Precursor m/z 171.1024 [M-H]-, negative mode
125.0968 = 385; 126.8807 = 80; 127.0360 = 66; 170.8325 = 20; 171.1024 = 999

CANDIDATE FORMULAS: C9H16O3 (-1.6 ppm)
FORMULA: C9H16O3
NEUTRAL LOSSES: CH2O2 (formic acid (or H2O + CO)) to 125.0968
GROUPS: carboxylic acid; alcohol
SMILES: C1CC(O)(C(=O)O)CCC1CC
INSTRUMENT: Orbitrap ID-X
COLLISION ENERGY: 20% (normalized)
